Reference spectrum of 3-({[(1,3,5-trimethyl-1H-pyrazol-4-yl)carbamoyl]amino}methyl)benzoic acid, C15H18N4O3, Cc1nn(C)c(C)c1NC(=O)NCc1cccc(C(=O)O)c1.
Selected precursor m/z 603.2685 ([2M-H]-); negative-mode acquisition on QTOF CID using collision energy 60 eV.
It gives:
DOMINANT [above 30% of base peak] at m/z 104.049 [C7H6N-], 124.087 [C6H10N3-], 176.035 [C9H6NO3-], 132.047 [C8H6NO-], 176.039.
INTERMEDIATE [5-30%] at m/z 132.043.
Collision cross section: 242.4
